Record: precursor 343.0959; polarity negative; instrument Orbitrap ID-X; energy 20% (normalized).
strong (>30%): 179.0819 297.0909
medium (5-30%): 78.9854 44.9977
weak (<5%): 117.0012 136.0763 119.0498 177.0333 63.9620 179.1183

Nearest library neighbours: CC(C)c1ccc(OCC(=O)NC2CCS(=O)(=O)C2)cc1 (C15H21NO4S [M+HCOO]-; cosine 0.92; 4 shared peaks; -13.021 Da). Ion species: [M+HCOO]-. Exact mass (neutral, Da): 298.0987. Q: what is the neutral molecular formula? C13H18N2O4S. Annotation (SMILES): O=C(NCCc1ccc(O)cc1)NC1CCS(=O)(=O)C1.
